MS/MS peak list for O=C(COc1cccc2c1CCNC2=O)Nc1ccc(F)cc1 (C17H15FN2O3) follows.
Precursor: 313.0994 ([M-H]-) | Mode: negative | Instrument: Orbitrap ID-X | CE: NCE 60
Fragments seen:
tall: 162.0552 [C9H8NO2-]
medium: 41.9980 [CNO-] 147.0319 [C8H5NO2-]
short: 111.0246 119.0496 [C8H7O-] 146.0240 [C8H4NO2-] 255.0932 [C15H12FN2O-]
